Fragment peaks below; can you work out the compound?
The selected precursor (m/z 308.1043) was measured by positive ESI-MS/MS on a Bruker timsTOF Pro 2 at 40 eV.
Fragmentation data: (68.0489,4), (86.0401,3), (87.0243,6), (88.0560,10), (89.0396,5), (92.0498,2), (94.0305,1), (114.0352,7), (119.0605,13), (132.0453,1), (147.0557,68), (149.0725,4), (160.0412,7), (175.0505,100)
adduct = [M+H]+
neutral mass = 307.0968
precursor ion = C14H15FN3O4+
fragments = 175.0505 C9H7N2O2+; 147.0557 C8H7N2O+; 119.0605 C7H7N2+
formula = C14H14FN3O4
rdbe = 9
groups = carboxylic acid; amide; benzene ring; pyrrolidine; imidazole
smiles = Cn1c(=O)[nH]c2ccc(C(=O)N3CCC(F)(C(=O)O)C3)cc21
